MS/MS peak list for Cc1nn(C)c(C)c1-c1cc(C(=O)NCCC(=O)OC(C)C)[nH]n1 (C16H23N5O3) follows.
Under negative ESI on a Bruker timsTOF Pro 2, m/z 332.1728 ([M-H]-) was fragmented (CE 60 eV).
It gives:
dominant (above 30% of base peak): [160.0761]
intermediate (5-30%): [102.0340, 105.0468, 131.0612, 175.0982]
minor (below 5%): [131.0579, 132.0673, 161.1502, 175.1029]
